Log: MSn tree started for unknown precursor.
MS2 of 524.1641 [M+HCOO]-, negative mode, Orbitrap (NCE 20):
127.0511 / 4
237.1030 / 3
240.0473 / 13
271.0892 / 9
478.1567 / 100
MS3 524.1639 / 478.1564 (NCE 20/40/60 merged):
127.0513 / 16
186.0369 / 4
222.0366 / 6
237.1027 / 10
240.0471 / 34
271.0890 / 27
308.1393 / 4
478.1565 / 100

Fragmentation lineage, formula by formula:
C27H24F2N3O6-, minus CH2O2 gives C26H22F2N3O4-
FORMULA: C26H23F2N3O4
CLASS: Carboxylic acids and derivatives / Amino acids, peptides, and analogues
SMILES: CC(NC(=O)C(O)c1cc(F)cc(F)c1)C(=O)NC1C(=O)N(C)c2ccccc2-c2ccccc21
